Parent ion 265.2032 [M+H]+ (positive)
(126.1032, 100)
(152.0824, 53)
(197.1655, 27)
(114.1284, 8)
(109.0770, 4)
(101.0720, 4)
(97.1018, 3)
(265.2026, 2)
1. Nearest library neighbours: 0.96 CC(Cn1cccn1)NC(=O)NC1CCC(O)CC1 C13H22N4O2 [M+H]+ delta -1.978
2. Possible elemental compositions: C11H25FN4O2 (-0.9 ppm), C14H24N4O (+3.5 ppm), C13H28O5 (+8.5 ppm), C11H28N4OS (-9.3 ppm); 7 CHNOPSFCl formulas within 10 ppm
3. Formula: C14H24N4O
4. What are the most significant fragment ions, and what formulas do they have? 197.1655 C11H21N2O+; 152.0824 C7H10N3O+; 126.1032 C6H12N3+; 114.1284 C7H16N+; 109.0770 C6H9N2+
5. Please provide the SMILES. N(C(=O)NC1CCCCC1C)C(C)Cn1cccn1
6. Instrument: Bruker timsTOF Pro 2
7. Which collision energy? 20 eV
